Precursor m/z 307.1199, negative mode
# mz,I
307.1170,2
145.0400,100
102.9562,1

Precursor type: [M-H]-. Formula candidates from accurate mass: C9H17F5N4O2 (0.0 ppm), C17H16N4O2 (-0.5 ppm), C9H20N6O4S (+1.6 ppm), C12H17ClN8 (+2.3 ppm); 20 CHNOPSFCl formulas within 5 ppm. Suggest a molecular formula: C17H16N4O2. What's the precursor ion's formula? C17H15N4O2-. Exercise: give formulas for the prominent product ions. 145.0400 C8H5N2O-. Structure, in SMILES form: O=C(NCCCn1cnc2ccccc2c1=O)c1ccncc1. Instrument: Orbitrap ID-X. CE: 30% (normalized).
